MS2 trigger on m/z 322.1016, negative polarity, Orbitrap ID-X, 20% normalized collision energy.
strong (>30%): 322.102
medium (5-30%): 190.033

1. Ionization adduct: [M-H]-
2. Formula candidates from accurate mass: C9H21Cl2F2N5O (-0.8 ppm), C10H21N5O3S2 (+0.9 ppm), C18H17N3OS (-1.1 ppm), C11H14FN9S (+3.7 ppm); 26 CHNOPSFCl formulas within 5 ppm
3. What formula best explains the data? C18H17N3OS
4. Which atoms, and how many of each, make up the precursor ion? C18H16N3OS-
5. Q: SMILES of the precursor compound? Cc1ccc(C(=O)c2sc(NCc3ccccc3)nc2N)cc1
6. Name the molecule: [4-amino-2-(benzylamino)-1,3-thiazol-5-yl](4-methylphenyl)methanone
